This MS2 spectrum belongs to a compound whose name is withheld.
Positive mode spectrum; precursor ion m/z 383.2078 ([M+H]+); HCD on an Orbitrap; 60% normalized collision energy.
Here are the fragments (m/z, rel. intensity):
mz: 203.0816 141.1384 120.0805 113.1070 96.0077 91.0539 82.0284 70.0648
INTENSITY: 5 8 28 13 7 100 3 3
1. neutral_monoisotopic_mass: 382.2005
2. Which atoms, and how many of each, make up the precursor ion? C21H27N4O3+
3. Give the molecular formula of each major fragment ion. 141.1384 C8H17N2+, 120.0805 C8H10N+, 113.1070 C6H13N2+, 96.0077 C4H2NO2+, 91.0539 C7H7+
4. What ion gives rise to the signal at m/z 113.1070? C6H13N2+
5. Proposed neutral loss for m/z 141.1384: C13H10N2O3
6. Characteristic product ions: 91.0539 = benzyl/tropylium, 70.0648 = pyrrolinium (proline/pyrrolidine immonium)
7. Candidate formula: C21H26N4O3
8. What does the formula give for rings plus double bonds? 11
9. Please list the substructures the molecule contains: amide; tertiary amine; benzene ring; pyrrolidine; pyrimidine
10. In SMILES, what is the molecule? O=C(Cn1c(=O)ccn(Cc2ccccc2)c1=O)N1CCC(N2CCCC2)C1
